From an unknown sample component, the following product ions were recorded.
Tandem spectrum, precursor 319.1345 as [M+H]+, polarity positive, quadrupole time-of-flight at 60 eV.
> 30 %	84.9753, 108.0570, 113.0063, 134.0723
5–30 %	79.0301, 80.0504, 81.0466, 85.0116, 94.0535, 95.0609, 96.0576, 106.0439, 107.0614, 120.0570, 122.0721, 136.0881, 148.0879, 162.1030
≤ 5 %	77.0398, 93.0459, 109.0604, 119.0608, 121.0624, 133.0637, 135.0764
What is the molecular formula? C14H18N6OS
Resolved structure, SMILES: CCc1nnsc1C(=O)N1CCCN(c2cccnn2)CC1
